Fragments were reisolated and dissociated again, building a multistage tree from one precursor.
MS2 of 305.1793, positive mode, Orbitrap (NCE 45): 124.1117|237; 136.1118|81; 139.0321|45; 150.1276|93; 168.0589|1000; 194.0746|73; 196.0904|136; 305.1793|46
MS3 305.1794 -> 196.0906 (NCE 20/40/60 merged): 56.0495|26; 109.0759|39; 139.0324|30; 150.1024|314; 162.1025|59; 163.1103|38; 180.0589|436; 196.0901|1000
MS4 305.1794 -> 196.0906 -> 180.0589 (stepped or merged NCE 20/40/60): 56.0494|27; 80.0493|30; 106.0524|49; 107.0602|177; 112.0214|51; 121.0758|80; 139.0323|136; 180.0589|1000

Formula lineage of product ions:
C16H25N4S+ -(C7H11N)-> C9H14N3S+ -(CH4)-> C8H10N3S+
1. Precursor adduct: [M+H]+
2. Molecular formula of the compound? C16H24N4S
3. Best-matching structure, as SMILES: CSc1nc(C)cc(N2CC(N3CC4CCCC4C3)C2)n1
